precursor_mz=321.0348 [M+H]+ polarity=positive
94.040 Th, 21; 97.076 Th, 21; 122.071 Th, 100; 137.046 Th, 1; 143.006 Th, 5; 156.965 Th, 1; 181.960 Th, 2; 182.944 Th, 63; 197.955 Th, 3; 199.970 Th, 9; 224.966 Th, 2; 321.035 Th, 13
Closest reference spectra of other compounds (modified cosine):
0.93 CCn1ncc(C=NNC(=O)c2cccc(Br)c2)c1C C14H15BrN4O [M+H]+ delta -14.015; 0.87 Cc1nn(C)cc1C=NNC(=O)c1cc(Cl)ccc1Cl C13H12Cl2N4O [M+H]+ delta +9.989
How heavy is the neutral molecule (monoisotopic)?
320.0273
Proposed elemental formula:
C13H13BrN4O
Functional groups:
amide, benzene ring, pyrazole, aryl bromide
Compound:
4-bromo-N'-[(1-ethyl-1H-pyrazol-4-yl)methylene]benzohydrazide
Assigned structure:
CCn1cc(C=NNC(=O)c2ccc(Br)cc2)cn1
Instrument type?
Orbitrap ID-X
Collision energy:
NCE 30%
